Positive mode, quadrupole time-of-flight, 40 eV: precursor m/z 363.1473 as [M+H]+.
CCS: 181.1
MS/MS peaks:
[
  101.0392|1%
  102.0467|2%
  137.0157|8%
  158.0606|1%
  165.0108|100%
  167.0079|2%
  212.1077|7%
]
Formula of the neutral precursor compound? C19H23ClN2O3. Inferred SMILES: C1CN(Cc2c(Cl)oc3ccccc23)CCC1C(O)C(=O)NC1CC1. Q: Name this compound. 2-{1-[(2-chloro-1-benzofuran-3-yl)methyl]piperidin-4-yl}-N-cyclopropyl-2-hydroxyacetamide.
